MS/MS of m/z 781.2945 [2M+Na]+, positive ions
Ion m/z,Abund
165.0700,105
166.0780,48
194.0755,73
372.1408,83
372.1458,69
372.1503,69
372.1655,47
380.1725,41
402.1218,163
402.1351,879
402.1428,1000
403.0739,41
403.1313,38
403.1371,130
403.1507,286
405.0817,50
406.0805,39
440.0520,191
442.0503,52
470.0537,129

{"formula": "C19H20F3N3O2", "groups": "amide, benzene ring, pyridine, trifluoromethyl", "smiles": "Cc1cc(C)c(NC(=O)CN(C)C(=O)c2ccc(C(F)(F)F)nc2)c(C)c1", "instrument": "Bruker timsTOF Pro 2", "collision_energy": "stepped 20/40/60 eV", "ccs": "279.5"}
